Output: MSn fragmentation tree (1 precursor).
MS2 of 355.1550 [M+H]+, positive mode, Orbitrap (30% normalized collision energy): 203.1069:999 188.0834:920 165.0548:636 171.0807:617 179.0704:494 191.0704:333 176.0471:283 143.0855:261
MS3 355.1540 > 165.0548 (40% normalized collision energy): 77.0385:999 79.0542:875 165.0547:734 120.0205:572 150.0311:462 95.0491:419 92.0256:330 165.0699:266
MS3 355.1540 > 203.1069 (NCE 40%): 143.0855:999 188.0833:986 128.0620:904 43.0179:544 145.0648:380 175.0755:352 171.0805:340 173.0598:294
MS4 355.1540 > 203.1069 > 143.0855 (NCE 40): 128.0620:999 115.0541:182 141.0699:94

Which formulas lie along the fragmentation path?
C21H23O5+ -(C12H14O2)-> C9H9O3+
C21H23O5+ -(C8H8O3)-> C13H15O2+ -(C2H4O2)-> C11H11+
Question: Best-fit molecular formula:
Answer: C21H22O5
Question: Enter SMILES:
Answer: CC=Cc1cc(OC)c2c(c1)C(C)C(c1cc(OC)c3c(c1)OCO3)O2
